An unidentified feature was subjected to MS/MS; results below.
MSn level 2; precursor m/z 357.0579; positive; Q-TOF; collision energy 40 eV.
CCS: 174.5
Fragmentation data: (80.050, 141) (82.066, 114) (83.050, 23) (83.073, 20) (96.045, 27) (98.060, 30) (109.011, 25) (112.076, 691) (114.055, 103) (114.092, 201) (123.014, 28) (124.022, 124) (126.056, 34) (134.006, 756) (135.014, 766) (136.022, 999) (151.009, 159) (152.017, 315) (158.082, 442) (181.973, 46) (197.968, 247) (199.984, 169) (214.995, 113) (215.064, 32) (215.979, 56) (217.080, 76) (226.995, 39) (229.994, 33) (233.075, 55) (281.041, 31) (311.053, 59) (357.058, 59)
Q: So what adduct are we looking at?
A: [M+H]+
Q: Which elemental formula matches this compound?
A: C14H16N2O5S2
Q: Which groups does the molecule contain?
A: carboxylic acid, methoxy, sulfonamide, pyridine, pyrrolidine, thiophene
Q: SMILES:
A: COCC1(C(=O)O)CCCN1S(=O)(=O)c1cnc2ccsc2c1
